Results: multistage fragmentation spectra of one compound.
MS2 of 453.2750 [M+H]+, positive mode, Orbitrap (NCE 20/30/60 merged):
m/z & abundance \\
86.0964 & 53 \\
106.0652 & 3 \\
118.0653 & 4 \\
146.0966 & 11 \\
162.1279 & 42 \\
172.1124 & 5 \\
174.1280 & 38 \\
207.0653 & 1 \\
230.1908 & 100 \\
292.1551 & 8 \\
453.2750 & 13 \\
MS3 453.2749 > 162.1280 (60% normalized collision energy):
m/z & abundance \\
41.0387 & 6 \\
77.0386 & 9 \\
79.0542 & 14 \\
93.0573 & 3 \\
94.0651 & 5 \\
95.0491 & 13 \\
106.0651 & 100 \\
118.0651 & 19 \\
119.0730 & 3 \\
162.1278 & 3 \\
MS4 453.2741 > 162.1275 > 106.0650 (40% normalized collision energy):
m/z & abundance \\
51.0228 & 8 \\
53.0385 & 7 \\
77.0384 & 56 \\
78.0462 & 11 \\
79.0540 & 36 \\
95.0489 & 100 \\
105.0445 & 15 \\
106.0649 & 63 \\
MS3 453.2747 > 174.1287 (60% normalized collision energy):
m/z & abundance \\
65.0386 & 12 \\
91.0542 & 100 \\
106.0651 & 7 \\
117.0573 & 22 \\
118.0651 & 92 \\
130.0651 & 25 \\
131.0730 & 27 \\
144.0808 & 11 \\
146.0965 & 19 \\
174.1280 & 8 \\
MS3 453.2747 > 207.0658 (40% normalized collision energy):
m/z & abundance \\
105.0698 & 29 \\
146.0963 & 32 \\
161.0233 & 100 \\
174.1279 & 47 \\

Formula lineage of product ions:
C27H37N2O4+ -(C16H21NO4)-> C11H16N+ -(C4H8)-> C7H8N+
C27H37N2O4+ -(C15H21NO4)-> C12H16N+
C27H37N2O4+ -(C16H26N2)-> C11H11O4+
1. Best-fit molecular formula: C27H36N2O4
2. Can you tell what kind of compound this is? Organoheterocyclic compounds > Piperidines > Phenylpiperidines
3. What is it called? Repaglinide
4. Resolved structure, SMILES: CCOc1cc(CC(=O)NC(CC(C)C)c2ccccc2N2CCCCC2)ccc1C(=O)O
